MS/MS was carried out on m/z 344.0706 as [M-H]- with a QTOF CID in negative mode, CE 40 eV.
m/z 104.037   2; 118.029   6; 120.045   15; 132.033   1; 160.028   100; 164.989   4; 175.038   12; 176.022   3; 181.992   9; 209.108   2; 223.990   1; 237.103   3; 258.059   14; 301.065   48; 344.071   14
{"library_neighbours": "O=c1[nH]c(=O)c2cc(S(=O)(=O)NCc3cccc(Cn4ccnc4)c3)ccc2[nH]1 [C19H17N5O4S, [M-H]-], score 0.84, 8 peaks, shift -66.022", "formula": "C16H15N3O4S", "fragments": "160.028 C8H4N2O2-", "groups": "sulfonamide; benzene ring; pyrimidine", "smiles": "c1cc2[nH]c(=O)[nH]c(=O)c2cc1S(=O)(=O)NCc1cccc(C)c1"}
